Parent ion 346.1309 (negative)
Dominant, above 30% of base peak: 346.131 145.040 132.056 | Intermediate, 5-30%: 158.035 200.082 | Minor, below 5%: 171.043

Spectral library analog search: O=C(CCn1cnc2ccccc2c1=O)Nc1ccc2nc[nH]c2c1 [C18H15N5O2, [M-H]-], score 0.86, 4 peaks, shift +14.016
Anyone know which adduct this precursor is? [M-H]-
Formula: C19H17N5O2
Which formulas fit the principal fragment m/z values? 200.082 C11H10N3O-, 158.035 C8H4N3O-, 145.040 C8H5N2O-, 132.056 C7H6N3-
2D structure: CCC(C(=O)Nc1nc2ccccc2[nH]1)n1cnc2ccccc2c1=O
Instrument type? Orbitrap ID-X
Collision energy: NCE 20/45/60 merged
